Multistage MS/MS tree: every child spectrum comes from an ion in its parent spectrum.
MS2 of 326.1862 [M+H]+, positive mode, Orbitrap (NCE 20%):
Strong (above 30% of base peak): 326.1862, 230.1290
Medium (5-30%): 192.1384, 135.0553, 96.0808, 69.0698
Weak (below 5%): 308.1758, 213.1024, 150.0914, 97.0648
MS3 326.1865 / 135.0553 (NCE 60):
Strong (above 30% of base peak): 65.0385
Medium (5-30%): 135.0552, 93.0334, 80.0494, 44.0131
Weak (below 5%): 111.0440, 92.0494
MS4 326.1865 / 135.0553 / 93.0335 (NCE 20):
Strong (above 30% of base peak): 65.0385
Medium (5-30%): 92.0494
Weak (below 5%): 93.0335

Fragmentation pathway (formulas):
C19H24N3O2+, minus C12H17NO gives C7H7N2O+, minus CH2N2 gives C6H5O+
What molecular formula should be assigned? C19H23N3O2. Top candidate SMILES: O=C(C1CCCC1)N1CC2CCC2(Nc2nc3ccccc3o2)C1.
